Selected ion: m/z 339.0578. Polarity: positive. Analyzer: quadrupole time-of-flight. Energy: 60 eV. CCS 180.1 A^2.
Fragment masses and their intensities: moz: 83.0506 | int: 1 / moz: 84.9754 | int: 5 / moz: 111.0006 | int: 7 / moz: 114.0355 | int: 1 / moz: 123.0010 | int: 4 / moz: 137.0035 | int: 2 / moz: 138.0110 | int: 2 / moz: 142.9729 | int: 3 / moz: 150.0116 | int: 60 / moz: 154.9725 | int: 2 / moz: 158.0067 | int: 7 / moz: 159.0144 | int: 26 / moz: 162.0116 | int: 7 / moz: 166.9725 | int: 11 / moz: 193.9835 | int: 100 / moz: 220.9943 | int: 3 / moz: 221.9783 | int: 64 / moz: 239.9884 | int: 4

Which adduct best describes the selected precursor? [M+H]+
Uncharged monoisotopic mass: 338.0492
Can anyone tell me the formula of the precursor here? C15H16ClN2O3S+
What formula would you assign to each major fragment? 221.9783 C10H5ClNOS+; 193.9835 C9H5ClNS+; 159.0144 C9H5NS+
Assign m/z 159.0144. C9H5NS+
What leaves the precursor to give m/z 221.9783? C5H11NO2
Candidate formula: C15H15ClN2O3S
How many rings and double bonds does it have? 9
Functional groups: carboxylic acid, amide, benzene ring, thiazole, aryl chloride
Structure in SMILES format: O=C(O)C(C)C(C)NC(=O)c1csc(-c2ccc(Cl)cc2)n1
